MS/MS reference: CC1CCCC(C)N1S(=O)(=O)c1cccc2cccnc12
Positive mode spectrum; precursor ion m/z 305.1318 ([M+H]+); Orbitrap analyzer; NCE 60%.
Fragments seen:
mass	rel_int	label
55.0539	426	C4H7+
69.0695	24	C5H9+
70.0648	41	C4H8N+
84.0804	35	C5H10N+
98.0960	739	C6H12N+
112.1117	239	C7H14N+
128.0491	1000	C9H6N+
130.0648	27	C9H8N+
146.0597	412
156.0554	24
192.0113	316	C9H6NO2S+
209.0382	52	C9H9N2O2S+
210.0220	110
